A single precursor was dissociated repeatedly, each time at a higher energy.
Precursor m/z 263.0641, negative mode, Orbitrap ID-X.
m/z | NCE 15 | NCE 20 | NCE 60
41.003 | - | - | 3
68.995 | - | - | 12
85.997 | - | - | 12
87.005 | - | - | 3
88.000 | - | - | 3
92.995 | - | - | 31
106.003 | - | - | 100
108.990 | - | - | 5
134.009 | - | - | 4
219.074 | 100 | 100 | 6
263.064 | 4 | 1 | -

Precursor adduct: [M-H]-
Exercise: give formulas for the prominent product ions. 219.074 C9H10F3N2O-, 68.995 CF3-
Anyone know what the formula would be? C10H11F3N2O3
SMILES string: O=C(O)c1cnn(C2CCCOC2)c1C(F)(F)F
Q: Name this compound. 1-(oxan-3-yl)-5-(trifluoromethyl)-1H-pyrazole-4-carboxylic acid
